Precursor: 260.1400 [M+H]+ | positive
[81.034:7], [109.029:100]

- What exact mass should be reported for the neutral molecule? 259.1321
- Formulas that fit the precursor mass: C14H17N3O2 (+2.5 ppm), C11H21ClF3N (+4.9 ppm), C8H19F2N3O4 (-6.3 ppm), C7H14FN9O (+8.4 ppm); 12 CHNOPSFCl formulas within 10 ppm
- Which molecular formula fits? C14H17N3O2
- Annotate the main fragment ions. 109.029 C6H5O2+; 81.034 C5H5O+
- Rings/DBs: 8
- Identify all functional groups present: amide; piperidine; furan; pyrazole
- Enter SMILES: Cc1cc(C(=O)N2CCC(n3cccn3)CC2)co1
- Instrument: Bruker timsTOF Pro 2
- Which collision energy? 40 eV
